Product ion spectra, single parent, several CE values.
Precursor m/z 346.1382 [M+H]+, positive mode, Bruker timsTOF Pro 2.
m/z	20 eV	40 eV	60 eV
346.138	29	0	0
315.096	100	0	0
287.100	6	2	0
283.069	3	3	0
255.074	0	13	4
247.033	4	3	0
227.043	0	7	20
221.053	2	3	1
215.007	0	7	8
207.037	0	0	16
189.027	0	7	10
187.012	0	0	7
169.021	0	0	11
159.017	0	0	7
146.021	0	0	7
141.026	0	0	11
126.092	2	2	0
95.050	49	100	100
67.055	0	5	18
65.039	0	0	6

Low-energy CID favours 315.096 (C14H14F3N2O3+), whereas high-energy CID favours 95.050 (C6H7O+).
{"fragments": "315.096 C14H14F3N2O3+; 255.074 C12H10F3N2O+; 227.043 C10H6F3N2O+; 207.037 C10H5F2N2O+; 169.021 C7H3F2N2O+; 141.026 C6H3F2N2+; 95.050 C6H7O+; 67.055 C5H7+", "formula": "C15H18F3N3O3", "smiles": "CNC(=O)C1CCCC1Nc1nc(C(F)(F)F)ccc1C(=O)OC"}
